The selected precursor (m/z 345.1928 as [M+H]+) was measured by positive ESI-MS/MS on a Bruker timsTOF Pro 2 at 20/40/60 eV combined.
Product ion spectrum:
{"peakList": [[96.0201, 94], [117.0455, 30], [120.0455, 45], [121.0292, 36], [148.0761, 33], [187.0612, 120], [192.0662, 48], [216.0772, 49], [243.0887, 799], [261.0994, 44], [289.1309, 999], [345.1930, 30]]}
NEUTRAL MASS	344.1848
PRECURSOR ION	C18H25N4O3+
FRAGMENTS	289.1309 C14H17N4O3+, 261.0994 C12H13N4O3+, 243.0887 C12H11N4O2+, 192.0662 C10H10NO3+, 148.0761 C9H10NO+, 121.0292 C7H5O2+, 96.0201 C3H2N3O+
NEUTRAL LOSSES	C4H8 (butene) to 289.1309
FORMULA	C18H24N4O3
RDBE	9
GROUPS	ester, amide, benzene ring
SMILES	CCOC(=O)c1cccc(N(CC)C(=O)c2ncn(C(C)(C)C)n2)c1
